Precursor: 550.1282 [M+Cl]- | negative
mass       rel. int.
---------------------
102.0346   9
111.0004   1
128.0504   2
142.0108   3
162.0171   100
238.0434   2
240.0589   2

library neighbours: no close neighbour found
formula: C27H25ClF3N3O2
class: Phenylpropanoids and polyketides > Stilbenes
smiles: CC(NC(=O)C(C)(C)Oc1ccc(C(F)(F)F)cn1)C(Cc1ccc(Cl)cc1)c1cccc(C#N)c1
instrument: Orbitrap ID-X
collision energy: NCE 60%
